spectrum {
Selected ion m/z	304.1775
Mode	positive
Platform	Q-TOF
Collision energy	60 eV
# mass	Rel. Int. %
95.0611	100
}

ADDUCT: [M+H]+
NEUTRAL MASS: 303.1695
PRECURSOR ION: C15H22N5O2+
FRAGMENTS: 95.0611 C5H7N2+
FORMULA: C15H21N5O2
RDBE: 8
GROUPS: amide, pyrazole
SMILES: CCN(Cc1cnn(C)c1)C(=O)c1nn2c(c1C)OCCC2
